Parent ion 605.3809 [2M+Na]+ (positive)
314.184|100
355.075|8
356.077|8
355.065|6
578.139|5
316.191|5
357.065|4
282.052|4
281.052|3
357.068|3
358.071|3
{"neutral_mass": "291.1947", "formula": "C16H25N3O2", "instrument": "Bruker timsTOF Pro 2", "collision_energy": "20 eV", "ccs": "231.9"}
